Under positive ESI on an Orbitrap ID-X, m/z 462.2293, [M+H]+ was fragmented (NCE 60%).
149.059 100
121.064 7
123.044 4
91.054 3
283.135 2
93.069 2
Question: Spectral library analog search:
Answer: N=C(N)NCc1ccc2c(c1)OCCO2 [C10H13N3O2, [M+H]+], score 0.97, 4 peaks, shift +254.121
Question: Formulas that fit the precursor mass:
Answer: C26H28FN5O2 (-1.5 ppm), C21H36F5NS2 (+2.4 ppm), C23H37F2NO2S2 (-2.9 ppm), C25H35NO5S (-3.4 ppm), C18H29F2N7O5 (+4.8 ppm); 70 CHNOPSFCl formulas within 5 ppm
Question: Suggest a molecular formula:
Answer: C26H28FN5O2
Question: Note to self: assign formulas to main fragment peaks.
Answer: 149.059 C9H9O2+, 123.044 C7H7O2+, 121.064 C8H9O+
Question: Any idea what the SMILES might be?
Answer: Fc1ccccc1N1CCN(c2ncc3c(n2)CCN(Cc2ccc4c(c2)OCCO4)C3)CC1
